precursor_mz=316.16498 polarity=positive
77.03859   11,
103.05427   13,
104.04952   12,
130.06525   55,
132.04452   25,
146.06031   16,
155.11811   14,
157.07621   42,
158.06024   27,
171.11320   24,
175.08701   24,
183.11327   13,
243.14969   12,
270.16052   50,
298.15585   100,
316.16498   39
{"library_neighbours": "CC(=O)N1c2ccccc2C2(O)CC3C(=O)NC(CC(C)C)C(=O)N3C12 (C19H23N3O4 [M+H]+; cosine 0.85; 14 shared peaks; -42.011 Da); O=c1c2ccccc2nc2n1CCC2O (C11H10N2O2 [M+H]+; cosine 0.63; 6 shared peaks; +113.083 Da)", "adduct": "[M+H]+", "neutral_mass": "315.1583", "candidate_formulas": "C12H22ClN7O (+0.8 ppm), C17H21N3O3 (-1.9 ppm), C8H23FN7O3P (-2.2 ppm), C17H24ClF2N (+3.7 ppm), C10H27ClN5O2P (-4.4 ppm); 17 CHNOPSFCl formulas within 5 ppm", "formula": "C17H21N3O3", "precursor_ion": "C17H22N3O3+", "smiles": "CC(C)CC1NC(=O)C2CC3(O)c4ccccc4NC3N2C1=O", "instrument": "Orbitrap ID-X, MSn scans merged into one pseudo-MS2", "collision_energy": "stepped or merged NCE 20/30/40/60"}
